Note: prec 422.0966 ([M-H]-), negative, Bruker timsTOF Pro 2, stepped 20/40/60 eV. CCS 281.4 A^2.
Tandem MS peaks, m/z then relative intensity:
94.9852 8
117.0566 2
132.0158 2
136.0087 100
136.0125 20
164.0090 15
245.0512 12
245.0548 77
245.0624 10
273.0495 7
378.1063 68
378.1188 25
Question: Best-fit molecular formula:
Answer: C22H18FN3O3S
Question: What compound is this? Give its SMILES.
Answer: Cc1nn(Cc2ccc(F)cc2)c2sc(C(=O)NC(C(=O)O)c3ccccc3)cc12
